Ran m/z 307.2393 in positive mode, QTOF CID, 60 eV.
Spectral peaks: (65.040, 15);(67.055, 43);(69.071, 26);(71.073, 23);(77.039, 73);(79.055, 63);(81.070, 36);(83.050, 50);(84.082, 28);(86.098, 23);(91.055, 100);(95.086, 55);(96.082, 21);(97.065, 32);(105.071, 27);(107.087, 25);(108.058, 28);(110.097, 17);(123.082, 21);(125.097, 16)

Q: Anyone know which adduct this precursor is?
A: [M+H]+
Q: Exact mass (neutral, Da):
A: 306.2307
Q: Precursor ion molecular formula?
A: C18H31N2O2+
Q: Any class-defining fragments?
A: 69.071 = prenyl cation
Q: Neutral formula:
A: C18H30N2O2
Q: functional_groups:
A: amide; secondary amine
Q: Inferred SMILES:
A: CC1(C)C(NCC(=O)NCCC2=CCCCC2)C2CCOC21
Q: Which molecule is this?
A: N-[2-(cyclohex-1-en-1-yl)ethyl]-2-({7,7-dimethyl-2-oxabicyclo[3.2.0]heptan-6-yl}amino)acetamide
